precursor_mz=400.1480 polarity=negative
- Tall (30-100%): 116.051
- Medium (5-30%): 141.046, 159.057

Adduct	[M-H]-
Neutral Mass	401.1551
Formula	C21H21F2N3O3
Fragments	159.057 C9H7N2O-, 141.046 C9H5N2-, 116.051 C8H6N-
Smiles	CN(Cc1ccc(OC(F)F)cc1)C(=O)CCNC(=O)c1c[nH]c2ccccc12
Name	N-{[4-(difluoromethoxy)phenyl]methyl}-3-[(1H-indol-3-yl)formamido]-N-methylpropanamide
Instrument	Bruker timsTOF Pro 2
Collision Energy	60 eV
Ccs	182.2
